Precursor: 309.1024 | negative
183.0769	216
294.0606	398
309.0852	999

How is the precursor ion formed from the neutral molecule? [M-H]-
Elemental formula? C13H18N4O3S
MS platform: Orbitrap ID-X
Collision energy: NCE 20%
